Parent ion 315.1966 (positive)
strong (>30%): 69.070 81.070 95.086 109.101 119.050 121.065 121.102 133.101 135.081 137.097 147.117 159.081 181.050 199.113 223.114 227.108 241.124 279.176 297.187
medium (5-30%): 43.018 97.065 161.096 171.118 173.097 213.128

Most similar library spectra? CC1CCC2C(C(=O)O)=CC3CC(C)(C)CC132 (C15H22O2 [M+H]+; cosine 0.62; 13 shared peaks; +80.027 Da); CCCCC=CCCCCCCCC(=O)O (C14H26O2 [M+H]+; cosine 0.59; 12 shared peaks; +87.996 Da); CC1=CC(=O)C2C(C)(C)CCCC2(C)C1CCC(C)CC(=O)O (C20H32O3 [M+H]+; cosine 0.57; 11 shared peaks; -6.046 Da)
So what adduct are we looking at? [M+H]+
Suggest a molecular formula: C20H26O3
2D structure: CC(C=CC1=C(C)C(=O)CCC1(C)C)=CC=CC(C)=CC(=O)O
What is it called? 4-Oxoretinoic acid
Instrument: Orbitrap ID-X
CE: NCE 30%
